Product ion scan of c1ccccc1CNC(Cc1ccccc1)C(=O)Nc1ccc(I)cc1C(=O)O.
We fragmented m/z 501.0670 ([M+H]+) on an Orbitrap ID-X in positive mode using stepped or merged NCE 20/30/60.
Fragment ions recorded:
high [>30%]: 91.054 [C7H7+] / 210.128 [C15H16N+]
low [<5%]: 65.038 / 120.080 [C8H10N+] / 501.066 [C23H22IN2O3+]
